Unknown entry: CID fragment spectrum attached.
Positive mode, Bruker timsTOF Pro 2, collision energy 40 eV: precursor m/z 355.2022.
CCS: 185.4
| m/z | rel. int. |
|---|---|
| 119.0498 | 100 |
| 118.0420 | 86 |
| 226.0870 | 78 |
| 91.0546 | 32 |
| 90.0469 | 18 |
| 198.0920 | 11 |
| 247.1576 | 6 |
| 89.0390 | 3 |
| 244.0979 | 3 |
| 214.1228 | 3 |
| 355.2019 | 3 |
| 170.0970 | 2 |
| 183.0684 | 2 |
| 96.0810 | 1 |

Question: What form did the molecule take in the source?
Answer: [M+H]+
Question: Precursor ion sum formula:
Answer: C21H27N2O3+
Question: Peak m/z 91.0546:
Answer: C7H7+
Question: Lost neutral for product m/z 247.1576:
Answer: C6H6NO
Question: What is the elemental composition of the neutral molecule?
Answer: C21H26N2O3
Question: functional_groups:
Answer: amide; methoxy; benzene ring; pyridine; piperidine
Question: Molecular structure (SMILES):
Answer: COCC1CCN(C(=O)c2cccc(COc3ccc(C)nc3)c2)CC1
